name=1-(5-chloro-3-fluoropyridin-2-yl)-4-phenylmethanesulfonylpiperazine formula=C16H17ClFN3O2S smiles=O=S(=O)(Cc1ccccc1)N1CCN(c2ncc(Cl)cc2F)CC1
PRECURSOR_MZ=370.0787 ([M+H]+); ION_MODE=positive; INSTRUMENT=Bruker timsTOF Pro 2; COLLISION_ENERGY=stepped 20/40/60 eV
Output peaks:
30-100%: 91.055 [C7H7+] | 5-30%: 214.055 [C9H10ClFN3+]; 306.117 | 0-5%: 173.028 [C7H7ClFN2+]; 370.079 [C16H18ClFN3O2S+]
